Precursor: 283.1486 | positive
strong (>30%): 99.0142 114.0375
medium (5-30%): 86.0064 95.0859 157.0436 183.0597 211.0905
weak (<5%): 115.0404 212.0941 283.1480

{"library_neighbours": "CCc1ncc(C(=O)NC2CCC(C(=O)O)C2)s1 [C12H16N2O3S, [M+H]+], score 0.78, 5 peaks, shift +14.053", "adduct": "[M+H]+", "candidate_formulas": "C7H22N8S2 (+1.6 ppm), C14H22N2O2S (+4.0 ppm), C11H20F2N2O4 (+7.8 ppm), C11H26N2O2S2 (-8.0 ppm); 22 CHNOPSFCl formulas within 10 ppm", "formula": "C14H22N2O2S", "smiles": "CCc1ncc(C(=O)NC2CC(C)(OC)C2(C)C)s1", "instrument": "Bruker timsTOF Pro 2", "collision_energy": "40 eV"}
